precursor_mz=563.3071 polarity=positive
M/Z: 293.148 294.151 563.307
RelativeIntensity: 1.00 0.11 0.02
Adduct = [2M+Na]+
Formula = C13H22N2O4
Rdbe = 4
Instrument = Bruker timsTOF Pro 2
Collision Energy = 20 eV
Ccs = 230.0
